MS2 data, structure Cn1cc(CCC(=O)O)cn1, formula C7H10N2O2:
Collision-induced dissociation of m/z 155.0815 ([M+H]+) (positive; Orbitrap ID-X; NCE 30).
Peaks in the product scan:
69.0444; 7 (C3H5N2+) / 83.0601; 2 (C4H7N2+) / 95.0601; 100 (C5H7N2+) / 109.0758; 10 (C6H9N2+) / 155.0814; 12 (C7H11N2O2+)
